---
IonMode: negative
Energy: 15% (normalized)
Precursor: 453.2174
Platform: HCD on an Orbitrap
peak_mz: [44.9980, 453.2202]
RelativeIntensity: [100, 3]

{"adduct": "[M+HCOO]-", "candidate_formulas": "C20H32N4O3S (-0.8 ppm), C21H38Cl2O3 (-1.5 ppm), C14H33N8O2PS (+1.8 ppm), C20H35ClF2N2S (+3.5 ppm), C20H29FN4O4 (+4.7 ppm); 34 CHNOPSFCl formulas within 5 ppm", "formula": "C20H32N4O3S", "precursor_ion": "C21H33N4O5S-", "name": "N-[2-(CYCLOHEX-1-EN-1-YL)ETHYL]-1-{[1-(PROPAN-2-YL)-1H-IMIDAZOL-4-YL]SULFONYL}PIPERIDINE-4-CARBOXAMIDE", "smiles": "CC(C)n1cnc(S(=O)(=O)N2CCC(C(=O)NCCC3=CCCCC3)CC2)c1"}
